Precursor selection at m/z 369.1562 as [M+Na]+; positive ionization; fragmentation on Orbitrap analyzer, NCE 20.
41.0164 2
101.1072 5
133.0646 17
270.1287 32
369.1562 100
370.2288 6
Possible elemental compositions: C17H23ClN6 (-0.8 ppm), C22H22N2O2 (-3.3 ppm), C14H24ClFN6O (-4.1 ppm); 26 CHNOPSFCl formulas within 5 ppm. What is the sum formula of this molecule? C22H22N2O2. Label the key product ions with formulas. 133.0646 C9H9O+. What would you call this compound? 2-methyl-N-{3-[(1-naphthylacetyl)amino]phenyl}propanamide. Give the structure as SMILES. CC(C)C(=O)Nc1cccc(NC(=O)Cc2cccc3ccccc23)c1.
